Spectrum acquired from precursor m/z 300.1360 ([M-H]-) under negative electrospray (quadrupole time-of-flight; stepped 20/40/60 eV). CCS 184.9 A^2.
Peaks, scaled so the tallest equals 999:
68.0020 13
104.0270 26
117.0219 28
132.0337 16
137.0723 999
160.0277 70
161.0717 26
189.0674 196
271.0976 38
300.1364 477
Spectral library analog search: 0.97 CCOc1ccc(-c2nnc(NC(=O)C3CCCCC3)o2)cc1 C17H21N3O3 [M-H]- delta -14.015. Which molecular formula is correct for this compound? C16H19N3O3. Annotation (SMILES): CCOc1ccc(-c2nnc(NC(=O)C3CCCC3)o2)cc1.
